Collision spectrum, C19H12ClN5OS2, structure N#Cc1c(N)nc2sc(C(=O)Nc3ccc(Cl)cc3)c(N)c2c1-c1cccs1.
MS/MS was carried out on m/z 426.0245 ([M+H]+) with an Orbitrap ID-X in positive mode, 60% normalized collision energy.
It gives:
{"peaks": [[212.0272, 33], [240.0456, 74], [243.9987, 64], [253.9833, 41], [270.0020, 100], [271.0097, 83], [271.9938, 69], [273.0256, 52, "C12H9N4S2+"]]}
